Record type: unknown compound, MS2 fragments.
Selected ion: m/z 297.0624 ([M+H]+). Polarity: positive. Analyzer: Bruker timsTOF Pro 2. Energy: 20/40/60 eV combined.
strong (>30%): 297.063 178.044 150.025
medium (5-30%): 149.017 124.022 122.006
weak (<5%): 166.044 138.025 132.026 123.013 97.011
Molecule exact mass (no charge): 296.0543
What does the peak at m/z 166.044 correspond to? C7H8N3S+
Lost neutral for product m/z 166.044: C5H3F2NO
Molecular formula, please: C12H10F2N4OS
Exam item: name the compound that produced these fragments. N-{[5-(difluoromethyl)-1,2-oxazol-3-yl]methyl}-5-methylthieno[2,3-d]pyrimidin-4-amine
Identify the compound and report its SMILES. Cc1csc2ncnc(NCc3cc(C(F)F)on3)c12
